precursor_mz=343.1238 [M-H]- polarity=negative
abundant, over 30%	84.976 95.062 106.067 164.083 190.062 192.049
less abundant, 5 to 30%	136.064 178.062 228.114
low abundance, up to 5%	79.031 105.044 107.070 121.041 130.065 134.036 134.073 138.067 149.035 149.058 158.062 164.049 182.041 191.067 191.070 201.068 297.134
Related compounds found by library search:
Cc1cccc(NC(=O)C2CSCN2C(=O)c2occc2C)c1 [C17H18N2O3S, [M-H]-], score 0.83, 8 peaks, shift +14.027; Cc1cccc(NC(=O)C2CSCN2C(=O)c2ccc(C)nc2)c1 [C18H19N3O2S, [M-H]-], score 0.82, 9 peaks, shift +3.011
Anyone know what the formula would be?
C17H20N4O2S
Main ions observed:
192.049 C10H10NOS-; 106.067 C7H8N-; 84.976 C3HOS-
Functional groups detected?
amide, thioether, benzene ring, pyrazole
Resolved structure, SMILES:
Cc1ccc(NC(=O)C2CSCN2C(=O)c2cnn(C)c2C)cc1
State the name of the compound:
3-(1,5-dimethyl-1H-pyrazole-4-carbonyl)-N-(4-methylphenyl)-1,3-thiazolidine-4-carboxamide
Instrument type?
Bruker timsTOF Pro 2
Energy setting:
40 eV
Collision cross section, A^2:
185.3
